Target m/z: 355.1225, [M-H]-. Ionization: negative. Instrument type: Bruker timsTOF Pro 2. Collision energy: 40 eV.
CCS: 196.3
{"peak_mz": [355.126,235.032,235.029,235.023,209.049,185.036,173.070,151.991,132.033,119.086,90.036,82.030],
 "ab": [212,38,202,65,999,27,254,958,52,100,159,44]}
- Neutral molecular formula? C20H21ClN2O2
- Structure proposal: CCC(C(=O)Nc1ccc(C(=O)NC2CC2)c(Cl)c1)c1ccccc1
